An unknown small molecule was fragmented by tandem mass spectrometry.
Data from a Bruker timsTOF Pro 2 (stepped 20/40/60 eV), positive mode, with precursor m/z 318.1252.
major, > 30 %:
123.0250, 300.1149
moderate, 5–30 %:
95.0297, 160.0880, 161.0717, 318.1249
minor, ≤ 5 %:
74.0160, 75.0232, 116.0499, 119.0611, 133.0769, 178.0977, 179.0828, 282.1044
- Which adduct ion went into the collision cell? [M+H]+
- exact_mass_neutral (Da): 317.1176
- Precursor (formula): C16H17FN3O3+
- What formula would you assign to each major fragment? 300.1149 C16H15FN3O2+, 123.0250 C7H4FO+, 95.0297 C6H4F+, 75.0232 C6H3+
- Write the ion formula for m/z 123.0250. C7H4FO+
- Which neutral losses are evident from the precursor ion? H2O (water) to 300.1149
- Assigned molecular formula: C16H16FN3O3
- Structure, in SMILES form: O=C(O)c1cn[nH]c1C1CCCCN1C(=O)c1ccccc1F
